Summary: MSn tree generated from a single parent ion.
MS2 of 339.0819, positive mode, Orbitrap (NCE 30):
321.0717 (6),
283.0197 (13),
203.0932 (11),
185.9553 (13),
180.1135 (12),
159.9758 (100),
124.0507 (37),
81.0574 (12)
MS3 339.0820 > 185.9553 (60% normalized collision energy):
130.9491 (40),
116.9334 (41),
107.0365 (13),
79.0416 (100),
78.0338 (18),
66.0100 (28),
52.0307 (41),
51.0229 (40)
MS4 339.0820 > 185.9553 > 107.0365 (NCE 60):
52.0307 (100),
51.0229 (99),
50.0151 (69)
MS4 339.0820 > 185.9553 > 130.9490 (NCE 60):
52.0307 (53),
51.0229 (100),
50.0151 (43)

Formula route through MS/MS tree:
C14H20BrN4O+ -(C8H15N3)-> C6H5BrNO+ -(Br)-> C6H5NO+
C14H20BrN4O+ -(C8H15N3)-> C6H5BrNO+ -(C2HNO)-> C4H4Br+
Q: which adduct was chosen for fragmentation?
[M+H]+
Formula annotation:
C14H19BrN4O
Molecular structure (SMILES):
CCC(C)n1nc(NC(=O)c2cc(Br)cn2C)cc1C
What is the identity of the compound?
4-bromo-N-[1-(butan-2-yl)-5-methyl-1H-pyrazol-3-yl]-1-methyl-1H-pyrrole-2-carboxamide
